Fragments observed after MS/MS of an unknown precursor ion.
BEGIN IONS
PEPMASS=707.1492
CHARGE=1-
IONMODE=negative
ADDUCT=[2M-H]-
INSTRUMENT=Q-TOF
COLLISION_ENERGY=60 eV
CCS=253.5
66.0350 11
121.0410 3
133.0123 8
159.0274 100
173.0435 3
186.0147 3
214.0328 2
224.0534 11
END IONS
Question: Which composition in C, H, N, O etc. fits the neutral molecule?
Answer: C17H14N4O3S
Question: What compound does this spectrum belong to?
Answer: 1-[1-(3-phenylthiophene-2-carbonyl)azetidin-3-yl]-1H-1,2,3-triazole-4-carboxylic acid
Question: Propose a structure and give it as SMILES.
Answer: O=C(O)c1cn(C2CN(C(=O)c3sccc3-c3ccccc3)C2)nn1
